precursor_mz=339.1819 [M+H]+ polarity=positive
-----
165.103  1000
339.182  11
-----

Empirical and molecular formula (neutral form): C19H22N4O2. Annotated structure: C(=O)(NC1CCCc2c1cnn2CCO)c1cc2cc(C)ccc2[nH]1. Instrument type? Orbitrap ID-X. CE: NCE 15%.
